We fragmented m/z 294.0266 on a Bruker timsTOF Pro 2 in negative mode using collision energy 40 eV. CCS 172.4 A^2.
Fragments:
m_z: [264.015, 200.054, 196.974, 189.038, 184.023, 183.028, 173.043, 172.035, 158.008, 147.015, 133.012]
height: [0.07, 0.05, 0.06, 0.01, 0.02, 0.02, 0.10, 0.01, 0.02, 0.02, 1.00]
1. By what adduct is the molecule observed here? [M-H]-
2. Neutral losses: CH2O (formaldehyde) to 264.015
3. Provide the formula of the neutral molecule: C13H13NO3S2
4. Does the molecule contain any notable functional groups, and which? sulfonamide, benzene ring, thiophene
5. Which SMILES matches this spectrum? O=S(=O)(NC1C2COCC21)c1csc2ccccc12
6. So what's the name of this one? N-[(1R,5S,6R)-3-oxabicyclo[3.1.0]hexan-6-yl]-1-benzothiophene-3-sulfonamide
